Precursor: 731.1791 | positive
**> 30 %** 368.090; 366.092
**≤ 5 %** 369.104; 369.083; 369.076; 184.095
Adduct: [2M+H]+
Formula: C18H20ClNO3S
Fragments: 366.092 C18H21ClNO3S+
Name: (2S)-2-(4-chlorophenyl)-4-[(4-methanesulfonylphenyl)methyl]morpholine
Smiles: CS(=O)(=O)c1ccc(CN2CCOC(c3ccc(Cl)cc3)C2)cc1
Instrument: Bruker timsTOF Pro 2
Collision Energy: 40 eV
Ccs: 252.8
